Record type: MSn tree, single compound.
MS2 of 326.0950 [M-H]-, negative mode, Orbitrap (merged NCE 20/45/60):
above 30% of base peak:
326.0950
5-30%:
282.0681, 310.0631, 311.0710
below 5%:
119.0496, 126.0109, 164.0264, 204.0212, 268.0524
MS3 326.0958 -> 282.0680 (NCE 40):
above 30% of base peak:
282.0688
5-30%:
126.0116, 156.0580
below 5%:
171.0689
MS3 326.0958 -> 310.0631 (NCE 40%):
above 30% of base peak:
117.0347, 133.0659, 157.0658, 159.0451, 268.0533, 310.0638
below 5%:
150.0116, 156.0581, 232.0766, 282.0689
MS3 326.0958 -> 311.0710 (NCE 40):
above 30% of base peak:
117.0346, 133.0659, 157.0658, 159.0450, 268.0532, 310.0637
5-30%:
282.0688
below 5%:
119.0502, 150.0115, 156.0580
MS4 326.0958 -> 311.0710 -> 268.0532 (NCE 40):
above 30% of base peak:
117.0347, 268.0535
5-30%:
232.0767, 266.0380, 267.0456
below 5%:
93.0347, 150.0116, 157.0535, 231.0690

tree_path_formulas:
C19H17ClNO2- -(C2H4O)-> C17H13ClNO-
C19H17ClNO2- -(CH4)-> C18H13ClNO2-
C19H17ClNO2- -(CH3)-> C18H14ClNO2- -(C2H3O)-> C16H11ClNO-
Proposed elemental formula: C19H18ClNO2. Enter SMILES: COc1ccc(C2CC(=O)C=C(Nc3ccc(Cl)cc3)C2)cc1.
